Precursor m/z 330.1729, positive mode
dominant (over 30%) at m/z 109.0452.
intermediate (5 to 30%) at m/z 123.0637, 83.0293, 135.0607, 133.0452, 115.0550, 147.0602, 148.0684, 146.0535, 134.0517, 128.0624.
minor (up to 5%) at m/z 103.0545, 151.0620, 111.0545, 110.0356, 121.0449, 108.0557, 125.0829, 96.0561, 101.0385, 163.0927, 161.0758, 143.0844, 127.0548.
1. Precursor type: [M+H]+
2. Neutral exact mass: 329.1652
3. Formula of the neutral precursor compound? C17H20FN5O
4. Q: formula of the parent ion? C17H21FN5O+
5. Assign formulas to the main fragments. 135.0607 C9H8F+, 133.0452 C9H6F+, 109.0452 C7H6F+
6. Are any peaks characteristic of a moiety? 109.0452 = fluorobenzyl
7. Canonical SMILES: O=C(NCC1(Cc2ccc(F)cc2)CC1)N1CCn2ncnc2C1
8. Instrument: Bruker timsTOF Pro 2
9. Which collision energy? 60 eV
10. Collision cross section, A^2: 171.2
